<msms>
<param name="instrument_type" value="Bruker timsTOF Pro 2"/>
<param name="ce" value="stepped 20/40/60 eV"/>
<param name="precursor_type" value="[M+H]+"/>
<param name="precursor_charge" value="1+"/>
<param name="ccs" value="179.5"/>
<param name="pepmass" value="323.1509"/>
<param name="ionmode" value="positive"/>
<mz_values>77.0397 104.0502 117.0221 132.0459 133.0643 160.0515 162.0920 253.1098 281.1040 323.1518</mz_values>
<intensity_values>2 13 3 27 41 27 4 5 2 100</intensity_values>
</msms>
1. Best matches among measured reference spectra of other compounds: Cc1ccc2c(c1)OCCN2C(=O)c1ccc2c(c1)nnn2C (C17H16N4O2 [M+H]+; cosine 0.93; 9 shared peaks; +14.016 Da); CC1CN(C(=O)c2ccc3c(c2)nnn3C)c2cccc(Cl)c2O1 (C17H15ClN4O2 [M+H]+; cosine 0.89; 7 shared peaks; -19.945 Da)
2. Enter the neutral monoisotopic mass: 322.1430
3. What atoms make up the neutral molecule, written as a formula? C18H18N4O2
4. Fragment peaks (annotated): 160.0515 C8H6N3O+; 133.0643 C9H9O+; 132.0459 C8H6NO+
5. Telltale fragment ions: 77.0397 = phenyl
6. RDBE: 12
7. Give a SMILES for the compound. c12ccc(C(=O)N3CC(C)Oc4cc(C)ccc43)cc1nnn2C
